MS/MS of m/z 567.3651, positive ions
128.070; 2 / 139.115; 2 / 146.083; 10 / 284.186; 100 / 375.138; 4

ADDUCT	[2M+H]+
NEUTRAL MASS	283.1784
FORMULA	C15H25NO4
FRAGMENTS	284.186 C15H26NO4+, 146.083 C6H12NO3+
RDBE	4
GROUPS	carboxylic acid, amide, alcohol, piperidine
SMILES	O=C(CC1CCCCCC1)N1CCC(O)(C(=O)O)CC1
NAME	1-(2-cycloheptylacetyl)-4-hydroxypiperidine-4-carboxylic acid
INSTRUMENT	Bruker timsTOF Pro 2
COLLISION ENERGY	40 eV
CCS	247.0
